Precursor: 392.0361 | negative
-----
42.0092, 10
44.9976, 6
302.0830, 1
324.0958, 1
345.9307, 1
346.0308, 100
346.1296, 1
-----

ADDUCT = [M+HCOO]-
NEUTRAL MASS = 347.0382
FORMULA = C14H14BrN5O
NEUTRAL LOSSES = CH2O2 (formic acid from the adduct) to 346.0308
RDBE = 10
SMILES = Cc1cc(-c2ccc(CNc3nnnn3C)o2)ccc1Br
INSTRUMENT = Orbitrap ID-X
COLLISION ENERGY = NCE 15
